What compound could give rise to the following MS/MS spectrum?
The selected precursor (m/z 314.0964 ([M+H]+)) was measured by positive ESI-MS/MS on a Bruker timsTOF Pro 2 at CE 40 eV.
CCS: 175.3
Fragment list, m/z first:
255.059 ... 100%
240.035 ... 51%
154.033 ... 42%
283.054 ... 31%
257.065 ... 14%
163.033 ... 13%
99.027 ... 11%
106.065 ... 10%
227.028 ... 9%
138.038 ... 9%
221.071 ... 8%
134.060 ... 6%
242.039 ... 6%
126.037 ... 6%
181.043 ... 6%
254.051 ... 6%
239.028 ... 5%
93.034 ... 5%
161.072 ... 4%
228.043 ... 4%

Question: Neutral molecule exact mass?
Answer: 313.0885
Question: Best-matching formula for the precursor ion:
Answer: C16H16N3O2S+
Question: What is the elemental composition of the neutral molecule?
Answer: C16H15N3O2S
Question: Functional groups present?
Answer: amide, benzene ring, thiophene, pyrimidine
Question: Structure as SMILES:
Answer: O(c1cccc(C(=O)NC)c1)c1ncnc2sc(CC)cc12
